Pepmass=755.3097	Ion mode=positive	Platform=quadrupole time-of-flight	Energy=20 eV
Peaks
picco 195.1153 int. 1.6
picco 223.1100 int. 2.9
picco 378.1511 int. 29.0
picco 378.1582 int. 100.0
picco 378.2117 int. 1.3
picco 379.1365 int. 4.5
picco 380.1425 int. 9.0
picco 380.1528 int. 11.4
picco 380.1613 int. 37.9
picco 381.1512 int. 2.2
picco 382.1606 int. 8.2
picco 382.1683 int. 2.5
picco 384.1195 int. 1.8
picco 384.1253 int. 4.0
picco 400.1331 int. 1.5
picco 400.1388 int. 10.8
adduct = [2M+H]+
formula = C19H24ClN3O3
groups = amide; imide; urea; benzene ring; aryl chloride
smiles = Cc1cc(C)c(NC(=O)CN2C(=O)NC3(CCC(C)CC3)C2=O)c(Cl)c1
